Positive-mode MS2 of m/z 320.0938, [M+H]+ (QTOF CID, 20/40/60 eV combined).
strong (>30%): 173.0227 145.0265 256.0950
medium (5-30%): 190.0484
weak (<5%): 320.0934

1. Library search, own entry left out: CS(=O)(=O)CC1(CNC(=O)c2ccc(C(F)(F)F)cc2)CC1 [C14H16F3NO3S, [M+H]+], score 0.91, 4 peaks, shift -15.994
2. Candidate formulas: C10H22ClNO6S (+2.8 ppm), C19H14ClN3 (-3.5 ppm), C14H16F3NO2S (+3.6 ppm), C11H23ClFNO2S2 (+7.0 ppm); 59 CHNOPSFCl formulas within 10 ppm
3. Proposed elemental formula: C14H16F3NO2S
4. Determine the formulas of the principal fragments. 256.0950 C13H13F3NO+, 190.0484 C8H7F3NO+, 145.0265 C7H4F3+
5. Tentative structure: N(CC1(S(C)=O)CCC1)C(=O)c1cccc(C(F)(F)F)c1
